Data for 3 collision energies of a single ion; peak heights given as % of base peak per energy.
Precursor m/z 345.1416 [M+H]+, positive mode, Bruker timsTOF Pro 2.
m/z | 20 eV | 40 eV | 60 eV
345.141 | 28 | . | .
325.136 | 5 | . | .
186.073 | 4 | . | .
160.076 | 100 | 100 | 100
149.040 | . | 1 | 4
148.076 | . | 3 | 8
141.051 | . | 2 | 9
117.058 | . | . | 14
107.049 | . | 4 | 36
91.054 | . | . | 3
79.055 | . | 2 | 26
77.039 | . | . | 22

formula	C19H18F2N2O2
smiles	Cc1cccc2oc(CCNC(=O)Cc3cccc(C(F)F)c3)nc12
